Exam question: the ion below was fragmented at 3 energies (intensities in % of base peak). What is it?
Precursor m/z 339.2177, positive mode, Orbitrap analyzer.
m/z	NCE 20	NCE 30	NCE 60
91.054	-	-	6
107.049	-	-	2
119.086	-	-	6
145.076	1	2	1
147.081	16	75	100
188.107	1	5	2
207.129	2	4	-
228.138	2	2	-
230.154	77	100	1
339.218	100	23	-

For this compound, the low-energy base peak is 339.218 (C20H27N4O+) and the high-energy base peak is 147.081 (C10H11O+).
Adduct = [M+H]+
Formula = C20H26N4O
Smiles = c1nccc(N(C)C2CCN(CCc3ccc4c(c3)CCO4)CC2)n1
